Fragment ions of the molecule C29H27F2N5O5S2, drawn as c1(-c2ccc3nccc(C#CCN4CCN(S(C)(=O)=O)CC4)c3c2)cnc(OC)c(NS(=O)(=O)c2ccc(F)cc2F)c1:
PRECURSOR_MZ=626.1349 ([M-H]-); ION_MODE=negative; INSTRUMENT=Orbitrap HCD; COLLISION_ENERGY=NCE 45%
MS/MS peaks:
176.9826, 999 C6H3F2O2S-
113.0206, 561 C6H3F2-
463.0813, 162
464.0888, 123 C24H16F2N3O3S-
443.0756, 121
626.1398, 119
122.0277, 81 C3H8NO2S-
450.0743, 78
365.0987, 75
359.1071, 74
364.0901, 58
78.9855, 55 CH3O2S-
